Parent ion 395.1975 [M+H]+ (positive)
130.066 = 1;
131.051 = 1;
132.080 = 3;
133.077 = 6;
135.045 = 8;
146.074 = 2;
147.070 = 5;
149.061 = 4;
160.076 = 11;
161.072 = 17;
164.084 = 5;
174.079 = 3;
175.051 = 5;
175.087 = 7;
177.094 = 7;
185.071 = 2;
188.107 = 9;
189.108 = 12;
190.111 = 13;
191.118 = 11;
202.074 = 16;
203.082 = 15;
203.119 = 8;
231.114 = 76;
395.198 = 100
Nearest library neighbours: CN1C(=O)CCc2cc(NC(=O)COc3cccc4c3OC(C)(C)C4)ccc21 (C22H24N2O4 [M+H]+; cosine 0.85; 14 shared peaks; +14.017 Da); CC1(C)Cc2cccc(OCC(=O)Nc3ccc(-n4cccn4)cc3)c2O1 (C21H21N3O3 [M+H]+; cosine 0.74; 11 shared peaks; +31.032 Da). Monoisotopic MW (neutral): 394.1893. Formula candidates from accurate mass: C16H32ClN4O3P (+0.4 ppm), C23H26N2O4 (+2.5 ppm), C18H32F2N2OS2 (-5.6 ppm), C19H28FN4O2P (-8.0 ppm); 88 CHNOPSFCl formulas within 10 ppm. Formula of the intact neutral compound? C23H26N2O4. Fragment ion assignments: 231.114 C13H15N2O2+; 203.082 C11H11N2O2+; 202.074 C11H10N2O2+; 191.118 C11H15N2O+; 190.111 C11H14N2O+; 188.107 C12H14NO+; 161.072 C9H9N2O+; 160.076 C10H10NO+. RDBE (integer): 12. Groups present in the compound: amide; lactam; benzene ring. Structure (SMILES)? CCN1C(=O)CCc2cc(NC(=O)COc3cccc4c3OC(C)(C)C4)ccc21. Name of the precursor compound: 2-[(2,2-dimethyl-2,3-dihydro-1-benzofuran-7-yl)oxy]-N-(1-ethyl-2-oxo-1,2,3,4-tetrahydroquinolin-6-yl)acetamide. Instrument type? Bruker timsTOF Pro 2. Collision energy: 20/40/60 eV combined. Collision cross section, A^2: 208.3.
